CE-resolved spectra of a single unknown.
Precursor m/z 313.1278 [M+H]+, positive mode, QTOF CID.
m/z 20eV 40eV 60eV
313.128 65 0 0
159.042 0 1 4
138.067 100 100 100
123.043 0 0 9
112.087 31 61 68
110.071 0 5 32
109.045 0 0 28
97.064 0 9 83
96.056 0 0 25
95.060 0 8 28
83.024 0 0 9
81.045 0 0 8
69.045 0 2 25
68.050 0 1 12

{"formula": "C14H15F3N4O", "smiles": "Cc1cc(NC(=O)NC(c2ccccc2)C(F)(F)F)n(C)n1"}
